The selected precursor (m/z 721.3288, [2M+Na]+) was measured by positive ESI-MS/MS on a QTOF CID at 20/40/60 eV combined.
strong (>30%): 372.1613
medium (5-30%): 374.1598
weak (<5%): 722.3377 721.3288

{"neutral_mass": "349.1712", "formula": "C19H27NO3S"}
